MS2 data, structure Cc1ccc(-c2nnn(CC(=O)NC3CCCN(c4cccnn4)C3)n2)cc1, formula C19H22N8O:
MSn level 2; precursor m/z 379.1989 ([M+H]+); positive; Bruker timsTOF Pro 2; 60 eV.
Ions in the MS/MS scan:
MINOR, 0-5% at m/z 122.0716 [C6H8N3+].
INTERMEDIATE, 5-30% at m/z 80.0496 [C5H6N+]; 81.0450 [C4H5N2+]; 91.0546 [C7H7+]; 94.0530; 96.0561 [C4H6N3+]; 107.0610 [C6H7N2+]; 118.0661; 119.0495; 120.0561 [C6H6N3+]; 133.0640; 189.1142 [C10H13N4+]; 205.1090 [C10H13N4O+].
DOMINANT, 30-100% at m/z 108.0563 [C5H6N3+]; 134.0720 [C7H8N3+]; 162.1035 [C9H12N3+].
Ion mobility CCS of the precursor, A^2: 183.9
